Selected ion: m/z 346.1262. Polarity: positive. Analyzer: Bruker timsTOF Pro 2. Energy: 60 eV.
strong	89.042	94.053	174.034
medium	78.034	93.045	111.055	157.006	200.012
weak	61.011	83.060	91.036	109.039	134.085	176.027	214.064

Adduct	[M+H]+
Formula	C14H23N3O3S2
Groups	amide; sulfonamide; thioether; pyridine
Smiles	CCC(SC)C(=O)Nc1ccc(S(=O)(=O)NC(C)(C)C)cn1
